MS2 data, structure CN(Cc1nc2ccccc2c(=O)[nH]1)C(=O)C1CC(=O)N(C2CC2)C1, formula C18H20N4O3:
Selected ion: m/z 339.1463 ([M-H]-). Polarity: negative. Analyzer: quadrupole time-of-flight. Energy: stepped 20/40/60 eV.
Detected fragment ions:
- Major [above 30% of base peak]: 188.0829, 339.1465
- Moderate [5-30%]: 145.0408, 158.0481
- Minor [below 5%]: 159.0559
CCS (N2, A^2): 182.4
